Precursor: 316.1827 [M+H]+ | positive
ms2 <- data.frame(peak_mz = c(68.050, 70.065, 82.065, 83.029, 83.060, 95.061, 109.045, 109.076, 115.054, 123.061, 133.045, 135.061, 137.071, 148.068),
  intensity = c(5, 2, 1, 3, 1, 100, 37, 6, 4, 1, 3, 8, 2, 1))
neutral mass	315.1747
formula	C18H22FN3O
fragments	135.061 C9H8F+; 115.054 C9H7+; 109.076 C6H9N2+; 109.045 C7H6F+; 95.061 C5H7N2+; 68.050 C4H6N+
diagnostic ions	109.045 = fluorobenzyl, 70.065 = pyrrolinium (proline/pyrrolidine immonium)
groups	amide; benzene ring; pyrrolidine; pyrazole; aryl fluoride
name	1-{2-[(4-fluorophenyl)methyl]pyrrolidin-1-yl}-3-(1-methyl-1H-pyrazol-4-yl)propan-1-one
smiles	Cn1cc(CCC(=O)N2CCCC2Cc2ccc(F)cc2)cn1
instrument	Bruker timsTOF Pro 2
collision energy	60 eV
ccs	167.0
